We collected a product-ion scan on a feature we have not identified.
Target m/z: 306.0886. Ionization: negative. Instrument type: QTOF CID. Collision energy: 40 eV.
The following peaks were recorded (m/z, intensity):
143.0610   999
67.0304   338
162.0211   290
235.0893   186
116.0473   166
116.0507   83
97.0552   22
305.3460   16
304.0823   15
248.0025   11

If [M-H]- is correct, the neutral compound is 306.0886 + 1.0073 = 307.0959 Da.
Even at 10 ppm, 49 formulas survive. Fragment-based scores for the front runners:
C17H13N3O3 +0.6 ppm, 98%
C14H14FN3O4 -3.1 ppm, 98%
C11H14N7O2P +4.0 ppm, 98%
C8H18N7O2PS -7.0 ppm, 98%
Parsimony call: C17H13N3O3 (+0.6 ppm, RDBE 13) beats C14H14FN3O4, which covers the fragments equally but needs more heteroatom kinds.
Top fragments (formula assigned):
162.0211 C8H4NO3-, loss of C9H8N2
143.0610 C9H7N2-, loss of C8H5NO3
67.0304 C3H3N2-, loss of C14H9NO3
Proposed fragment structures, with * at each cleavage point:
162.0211 *C(=O)Nc1cccc(C(=O)O)c1
143.0610 *c1cccc(-n2cccn2)c1
67.0304 *n1cccn1
We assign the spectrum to 3-[3-(1H-pyrazol-1-yl)benzamido]benzoic acid, formula C17H13N3O3, SMILES O=C(O)c1cccc(NC(=O)c2cccc(-n3cccn3)c2)c1.
